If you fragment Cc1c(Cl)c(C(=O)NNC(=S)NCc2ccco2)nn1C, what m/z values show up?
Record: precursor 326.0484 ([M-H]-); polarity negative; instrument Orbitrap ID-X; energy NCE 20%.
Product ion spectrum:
57.975|9.8
71.978|21.7
153.011|3.5
187.038|100.0
211.025|18.2
228.994|10.0
292.059|10.0
326.046|12.5
